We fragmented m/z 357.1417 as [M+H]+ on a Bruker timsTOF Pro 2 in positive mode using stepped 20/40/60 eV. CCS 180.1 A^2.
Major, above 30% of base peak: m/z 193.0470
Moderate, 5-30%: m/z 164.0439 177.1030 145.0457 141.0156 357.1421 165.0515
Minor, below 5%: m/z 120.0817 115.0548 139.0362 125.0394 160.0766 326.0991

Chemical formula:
C20H18F2N2O2
Common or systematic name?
3-({[5-(2,6-difluorophenyl)furan-2-yl]methyl}amino)-N,2-dimethylbenzamide
2D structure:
c1(-c2ccc(CNc3cccc(C(=O)NC)c3C)o2)c(F)cccc1F
